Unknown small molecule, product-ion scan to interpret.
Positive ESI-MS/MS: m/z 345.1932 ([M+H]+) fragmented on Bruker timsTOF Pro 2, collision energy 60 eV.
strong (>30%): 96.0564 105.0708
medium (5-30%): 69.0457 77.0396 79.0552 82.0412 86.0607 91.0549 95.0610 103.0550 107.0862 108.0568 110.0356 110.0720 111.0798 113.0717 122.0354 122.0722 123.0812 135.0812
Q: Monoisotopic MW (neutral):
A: 344.1848
Q: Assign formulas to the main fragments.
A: 135.0812 C9H11O+, 110.0720 C5H8N3+, 105.0708 C8H9+, 96.0564 C4H6N3+, 86.0607 C4H8NO+, 82.0412 C3H4N3+, 79.0552 C6H7+, 77.0396 C6H5+
Q: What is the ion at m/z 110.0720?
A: C5H8N3+
Q: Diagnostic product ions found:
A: 77.0396 = phenyl
Q: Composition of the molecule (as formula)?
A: C18H24N4O3
Q: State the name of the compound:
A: N-{1-[(dimethylcarbamoyl)methyl]-1H-pyrazol-4-yl}-3-(3,5-dimethylphenoxy)propanamide
Q: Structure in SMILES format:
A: Cc1cc(C)cc(OCCC(=O)Nc2cnn(CC(=O)N(C)C)c2)c1
